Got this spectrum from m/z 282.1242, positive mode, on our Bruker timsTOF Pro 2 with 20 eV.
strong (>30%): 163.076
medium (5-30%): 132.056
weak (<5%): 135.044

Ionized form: [M+H]+
Formula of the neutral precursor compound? C16H15N3O2
MS2 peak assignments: 163.076 C10H11O2+, 132.056 C7H6N3+
Enter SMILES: N#Cc1cccnc1NCc1ccc2c(c1)OCCCO2
